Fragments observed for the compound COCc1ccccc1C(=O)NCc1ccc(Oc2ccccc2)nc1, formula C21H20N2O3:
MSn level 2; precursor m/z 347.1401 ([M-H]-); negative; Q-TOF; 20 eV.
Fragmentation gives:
mz;RelativeIntensity;Annotation
131.0379;484;C8H5NO-
144.0462;45;C9H6NO-
184.0769;389;C12H10NO-
315.1140;399;C20H15N2O2-
347.1402;1000;C21H19N2O3-
CCS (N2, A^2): 193.8
